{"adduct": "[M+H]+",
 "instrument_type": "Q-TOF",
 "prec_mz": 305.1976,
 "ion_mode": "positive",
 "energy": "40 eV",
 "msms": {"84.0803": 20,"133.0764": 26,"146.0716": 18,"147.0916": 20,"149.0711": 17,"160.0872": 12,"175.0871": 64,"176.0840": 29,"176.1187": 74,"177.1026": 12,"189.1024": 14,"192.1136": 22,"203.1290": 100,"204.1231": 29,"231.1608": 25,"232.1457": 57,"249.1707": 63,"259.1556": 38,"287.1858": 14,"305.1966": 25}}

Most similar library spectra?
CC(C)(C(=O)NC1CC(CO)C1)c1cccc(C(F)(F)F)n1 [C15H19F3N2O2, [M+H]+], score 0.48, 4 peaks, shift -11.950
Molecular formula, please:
C16H24N4O2
Substructure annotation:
amide, pyridine
Name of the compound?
N-ethyl-4-(4-propanoyl-1,4-diazepan-1-yl)pyridine-2-carboxamide
Proposed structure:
CCNC(=O)c1cc(N2CCCN(C(=O)CC)CC2)ccn1
